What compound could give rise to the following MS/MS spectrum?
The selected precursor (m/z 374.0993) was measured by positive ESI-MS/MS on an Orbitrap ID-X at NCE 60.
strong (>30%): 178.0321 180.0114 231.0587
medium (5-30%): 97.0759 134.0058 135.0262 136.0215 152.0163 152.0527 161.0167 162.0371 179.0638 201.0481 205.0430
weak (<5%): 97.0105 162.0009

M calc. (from [M+H]+): 374.0993 - 1.0073 = 373.0920 Da
My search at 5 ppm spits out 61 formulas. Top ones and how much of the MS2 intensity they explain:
C18H19N3O2S2 +0.4 ppm, 100%
C15H20FN3O3S2 -2.6 ppm, 100%
C15H17F2N3O4S +3.3 ppm, 100%
Parsimony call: C18H19N3O2S2 (+0.4 ppm, RDBE 11) beats C15H20FN3O3S2, which covers the fragments equally but needs more heteroatom kinds.
Annotated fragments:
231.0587 C12H11N2OS+, loss of C6H9NOS
205.0430 C10H9N2OS+, loss of C8H11NOS
178.0321 C9H8NOS+, loss of C9H12N2OS
161.0167 C8H5N2S+, loss of C10H15NO2S
152.0163 C7H6NOS+, loss of C11H14N2OS
Fragmentation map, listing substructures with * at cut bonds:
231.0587 *CCN(CC*)C(=O)c1nc2ccccc2s1
The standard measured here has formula C18H19N3O2S2 and structure O=C(c1nc2ccccc2s1)N1CCN(CC(O)c2cccs2)CC1.
